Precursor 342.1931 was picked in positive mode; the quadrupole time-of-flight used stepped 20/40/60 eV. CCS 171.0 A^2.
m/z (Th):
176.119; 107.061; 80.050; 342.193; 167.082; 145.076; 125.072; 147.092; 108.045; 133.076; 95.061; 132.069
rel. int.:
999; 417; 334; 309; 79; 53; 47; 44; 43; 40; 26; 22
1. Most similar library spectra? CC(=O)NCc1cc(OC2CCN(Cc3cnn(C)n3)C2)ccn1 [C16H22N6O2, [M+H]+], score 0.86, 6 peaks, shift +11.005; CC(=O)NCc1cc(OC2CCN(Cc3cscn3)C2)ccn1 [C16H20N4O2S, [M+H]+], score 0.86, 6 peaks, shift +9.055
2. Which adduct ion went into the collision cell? [M+H]+
3. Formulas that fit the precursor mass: C18H23N5O2 (+1.9 ppm), C16H28N3O3P (-2.9 ppm), C23H23N3 (-9.9 ppm); 33 CHNOPSFCl formulas within 10 ppm
4. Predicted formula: C18H23N5O2
5. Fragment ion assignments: 176.119 C10H14N3+; 107.061 C6H7N2+; 80.050 C5H6N+
6. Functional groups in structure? amide, tertiary amine, pyridine, pyrrolidine
7. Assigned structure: CC(=O)NCc1cc(OC2CCN(Cc3ccnc(N)c3)C2)ccn1
